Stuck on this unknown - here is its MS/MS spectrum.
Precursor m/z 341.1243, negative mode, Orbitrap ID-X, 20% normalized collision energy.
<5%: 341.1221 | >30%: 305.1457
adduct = [M+Cl]-
neutral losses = ClH (hydrogen chloride) to 305.1457
formula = C17H20F2N2O
groups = amide, benzene ring, indole, aryl fluoride
smiles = CC1(C)CCC(NC(=O)c2cc3c(F)cc(F)cc3[nH]2)CC1
